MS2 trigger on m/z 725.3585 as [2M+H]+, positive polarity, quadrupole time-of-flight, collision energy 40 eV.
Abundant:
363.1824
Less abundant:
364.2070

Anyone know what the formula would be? C18H23FN4O3. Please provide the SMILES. O=C1NCCC1N1CCC(c2ncc(C(=O)N3CCC=C(F)C3)o2)CC1.
